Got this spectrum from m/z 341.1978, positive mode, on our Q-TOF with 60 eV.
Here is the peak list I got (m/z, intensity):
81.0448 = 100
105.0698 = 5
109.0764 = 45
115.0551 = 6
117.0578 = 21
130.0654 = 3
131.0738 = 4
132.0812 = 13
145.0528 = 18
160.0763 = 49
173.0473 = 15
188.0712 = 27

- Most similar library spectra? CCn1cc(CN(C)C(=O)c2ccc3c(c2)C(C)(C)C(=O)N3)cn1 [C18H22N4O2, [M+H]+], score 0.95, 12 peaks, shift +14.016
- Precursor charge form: [M+H]+
- Which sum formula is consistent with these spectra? C19H24N4O2
- Exercise: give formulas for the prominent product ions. 188.0712 C11H10NO2+; 160.0763 C10H10NO+; 132.0812 C9H10N+; 131.0738 C9H9N+; 117.0578 C8H7N+; 115.0551 C9H7+; 109.0764 C6H9N2+; 81.0448 C4H5N2+
- Precursor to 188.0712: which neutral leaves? C8H15N3
- Annotation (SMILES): CCN(Cc1cnn(CC)c1)C(=O)c1ccc2c(c1)C(C)(C)C(=O)N2
